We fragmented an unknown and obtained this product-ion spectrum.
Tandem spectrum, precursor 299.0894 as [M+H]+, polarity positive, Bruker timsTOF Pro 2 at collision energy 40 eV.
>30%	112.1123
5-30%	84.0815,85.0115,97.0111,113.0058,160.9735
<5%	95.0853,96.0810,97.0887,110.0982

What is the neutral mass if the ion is [M+H]+? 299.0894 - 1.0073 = 298.0821 Da.
54 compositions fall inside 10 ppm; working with C13H18N2O2S2 (+3.9 ppm; RDBE 6).
Fragment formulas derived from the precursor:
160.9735 C5H5O2S2+, loss of C8H14N2
112.1123 C7H14N+, loss of C6H5NO2S2
97.0887 C6H11N+, loss of C7H8NO2S2
97.0111 C5H5S+, loss of C8H14N2O2S
85.0115 C4H5S+, loss of C9H14N2O2S
84.0815 C5H10N+, loss of C8H9NO2S2; tetrahydropyridinium (piperidine type)
Possible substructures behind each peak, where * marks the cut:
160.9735 *S(=O)(=O)c1cc(C)cs1
112.1123 *C1N(*)CCCC1(C)C
97.0887 *CC(C)(C)C(*)C#N
97.0111 *c1cc(C)cs1
Formula C13H18N2O2S2 - structure c1sc(S(=O)(=O)N2CCCC(C)(C)C2C#N)cc1C.
